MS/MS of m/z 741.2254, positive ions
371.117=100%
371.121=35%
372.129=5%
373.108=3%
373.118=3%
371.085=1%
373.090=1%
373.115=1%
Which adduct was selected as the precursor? [2M+H]+. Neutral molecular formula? C18H18N4O3S. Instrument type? Bruker timsTOF Pro 2. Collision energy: 20 eV. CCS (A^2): 252.7.
